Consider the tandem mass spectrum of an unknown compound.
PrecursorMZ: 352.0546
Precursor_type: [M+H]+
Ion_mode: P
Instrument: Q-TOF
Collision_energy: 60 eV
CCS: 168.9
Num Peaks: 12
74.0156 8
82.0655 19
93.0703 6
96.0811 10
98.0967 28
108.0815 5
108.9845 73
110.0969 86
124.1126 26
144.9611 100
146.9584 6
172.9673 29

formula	C14H19Cl2NO3S
smiles	CC1CCN(S(=O)(=O)c2cccc(Cl)c2Cl)C(C(C)O)C1
name	1-[1-(2,3-dichlorobenzenesulfonyl)-4-methylpiperidin-2-yl]ethan-1-ol
